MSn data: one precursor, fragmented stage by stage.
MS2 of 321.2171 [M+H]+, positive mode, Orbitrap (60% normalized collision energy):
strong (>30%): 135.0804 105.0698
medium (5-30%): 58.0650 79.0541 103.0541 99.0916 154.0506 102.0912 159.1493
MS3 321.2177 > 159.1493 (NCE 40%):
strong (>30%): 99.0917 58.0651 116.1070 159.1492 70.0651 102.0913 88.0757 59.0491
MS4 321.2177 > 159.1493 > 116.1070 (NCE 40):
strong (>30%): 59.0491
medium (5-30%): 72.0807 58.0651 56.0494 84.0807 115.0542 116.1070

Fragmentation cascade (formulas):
C18H29N2O3+ -(C10H10O2)-> C8H19N2O+ -(C2H5N)-> C6H14NO+
{"formula": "C18H28N2O3", "smiles": "COCCN1CCCN(C(=O)C(C)c2cccc(OC)c2)CC1"}
